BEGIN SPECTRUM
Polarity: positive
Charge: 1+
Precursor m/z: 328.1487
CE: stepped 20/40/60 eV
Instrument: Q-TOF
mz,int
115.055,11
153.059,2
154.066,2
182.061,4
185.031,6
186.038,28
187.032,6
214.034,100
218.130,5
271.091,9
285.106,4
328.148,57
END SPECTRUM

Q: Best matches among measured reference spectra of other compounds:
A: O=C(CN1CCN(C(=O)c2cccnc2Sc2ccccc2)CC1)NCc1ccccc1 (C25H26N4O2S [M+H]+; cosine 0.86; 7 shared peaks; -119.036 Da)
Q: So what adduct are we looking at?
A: [M+H]+
Q: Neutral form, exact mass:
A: 327.1405
Q: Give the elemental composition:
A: C18H21N3OS
Q: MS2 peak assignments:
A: 271.091 C15H15N2OS+, 214.034 C12H8NOS+, 187.032 C10H7N2S+, 186.038 C11H8NS+, 185.031 C11H7NS+
Q: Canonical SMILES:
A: CN1CCCN(C(=O)c2cccnc2Sc2ccccc2)CC1
